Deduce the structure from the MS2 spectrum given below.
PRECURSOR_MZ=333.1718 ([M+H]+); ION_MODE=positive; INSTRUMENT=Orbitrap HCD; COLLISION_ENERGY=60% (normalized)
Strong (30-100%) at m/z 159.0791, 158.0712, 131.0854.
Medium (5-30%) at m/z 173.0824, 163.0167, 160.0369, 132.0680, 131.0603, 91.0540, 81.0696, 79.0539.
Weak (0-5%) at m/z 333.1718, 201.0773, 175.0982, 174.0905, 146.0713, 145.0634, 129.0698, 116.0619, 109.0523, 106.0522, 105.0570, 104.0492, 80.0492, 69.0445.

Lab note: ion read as [M+H]+, so M = 333.1718 - 1.0073 = 332.1645 Da.
Formula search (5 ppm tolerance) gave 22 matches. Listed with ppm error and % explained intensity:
C17H21FN4O2 -1.0 ppm, 93%
C8H23F2N8O2P -1.3 ppm, 80%
C20H20N4O +2.4 ppm, 96%
C10H21FN10S -3.1 ppm, 77%
C10H18F2N10O +3.6 ppm, 78%
Parsimony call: C20H20N4O (+2.4 ppm, RDBE 13) beats C17H21FN4O2, which covers the fragments equally but needs more heteroatom kinds.
So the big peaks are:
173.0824 C9H9N4+, loss of C11H12O
159.0791 C9H9N3+, loss of C11H12NO
158.0712 C9H8N3+, loss of C11H13NO
131.0854 C10H11+, loss of C10H10N4O
91.0540 C7H7+, loss of C13H14N4O
Substructure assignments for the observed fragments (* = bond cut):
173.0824 *NCc1ccc(-n2ccnc2)nc1
159.0791 *Cc1ccc(-n2ccnc2)nc1
158.0712 *Cc1ccc(-n2ccnc2)nc1
131.0854 *C1(c2ccccc2C)CC1
The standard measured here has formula C20H20N4O and structure C1CC1(C(=O)NCc1ccc(-n2ccnc2)nc1)c1ccccc1C.
